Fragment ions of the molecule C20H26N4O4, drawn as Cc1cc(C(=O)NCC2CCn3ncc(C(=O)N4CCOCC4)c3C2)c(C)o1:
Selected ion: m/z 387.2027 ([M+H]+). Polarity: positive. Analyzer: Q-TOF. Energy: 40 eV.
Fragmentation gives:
81.033	27
123.045	999
135.092	49
149.060	52
161.072	370
177.057	25
179.082	129
204.077	468
226.098	25
228.114	22
240.114	34
254.092	60
254.128	50
256.144	73
258.126	40
267.100	45
282.124	878
283.111	26
300.135	878
CCS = 193.0
